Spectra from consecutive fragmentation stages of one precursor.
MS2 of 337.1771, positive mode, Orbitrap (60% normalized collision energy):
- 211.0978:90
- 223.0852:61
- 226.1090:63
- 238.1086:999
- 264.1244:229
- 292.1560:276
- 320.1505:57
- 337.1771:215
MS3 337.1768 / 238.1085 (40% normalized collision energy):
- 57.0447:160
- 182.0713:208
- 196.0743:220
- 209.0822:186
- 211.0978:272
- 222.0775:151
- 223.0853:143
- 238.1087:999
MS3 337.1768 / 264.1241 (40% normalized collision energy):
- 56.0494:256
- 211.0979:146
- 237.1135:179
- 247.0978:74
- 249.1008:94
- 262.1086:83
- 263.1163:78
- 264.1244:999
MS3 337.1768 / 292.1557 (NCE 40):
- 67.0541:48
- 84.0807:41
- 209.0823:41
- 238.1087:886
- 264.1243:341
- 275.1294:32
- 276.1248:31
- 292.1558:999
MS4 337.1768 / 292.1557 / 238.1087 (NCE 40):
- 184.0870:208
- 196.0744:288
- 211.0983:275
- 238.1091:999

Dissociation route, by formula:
C18H21N6O+, minus C5H9NO gives C13H12N5+
C18H21N6O+, minus C3H7NO gives C15H14N5+
C18H21N6O+, minus CH3NO gives C17H18N5+, minus C4H6 gives C13H12N5+
1. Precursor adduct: [M+H]+
2. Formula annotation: C18H20N6O
3. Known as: 1-[1-(2-methylphenyl)-1H-pyrazolo[3,4-d]pyrimidin-4-yl]piperidine-4-carboxamide
4. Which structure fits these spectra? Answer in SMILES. Cc1ccccc1-n1ncc2c(N3CCC(C(N)=O)CC3)ncnc21
